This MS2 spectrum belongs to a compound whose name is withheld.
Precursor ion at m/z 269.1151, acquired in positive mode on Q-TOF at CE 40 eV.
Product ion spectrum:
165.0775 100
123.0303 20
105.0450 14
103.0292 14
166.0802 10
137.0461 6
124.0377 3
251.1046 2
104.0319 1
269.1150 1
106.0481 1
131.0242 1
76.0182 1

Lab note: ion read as [M+H]+, so M = 269.1151 - 1.0073 = 268.1078 Da.
Within 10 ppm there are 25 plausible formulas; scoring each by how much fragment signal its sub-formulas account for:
C13H12N6O +2.1 ppm, 91%
C10H13FN6O2 -2.2 ppm, 90%
C11H17N4O2P -4.1 ppm, 90%
Fragment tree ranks C13H12N6O first (+2.1 ppm, RDBE 11).
Sub-formulas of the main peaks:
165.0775 C7H9N4O+, loss of C6H4N2
137.0461 C5H5N4O+, loss of C8H8N2
124.0377 C4H4N4O+, loss of C9H9N2
123.0303 C4H3N4O+, loss of C9H10N2
105.0450 C6H5N2+, loss of C7H8N4O
103.0292 C6H3N2+, loss of C7H10N4O
The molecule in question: 5-cyano-N-{5H,6H,7H,8H-[1,2,4]triazolo[4,3-a]pyridin-3-yl}pyridine-2-carboxamide (C13H12N6O), SMILES N#Cc1ccc(C(=O)Nc2nnc3n2CCCC3)nc1.
Be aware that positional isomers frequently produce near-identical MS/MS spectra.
